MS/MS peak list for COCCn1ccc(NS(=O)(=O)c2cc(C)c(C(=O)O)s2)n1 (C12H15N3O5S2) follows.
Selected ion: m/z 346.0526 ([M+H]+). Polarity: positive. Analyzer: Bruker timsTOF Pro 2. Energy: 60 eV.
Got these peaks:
(69.0450; 10.9) = C3H5N2+
(77.0385; 20.8)
(94.0403; 21.6) = C4H4N3+
(96.0558; 100.0) = C4H6N3+
(110.0054; 14.4)
Collision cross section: 173.8
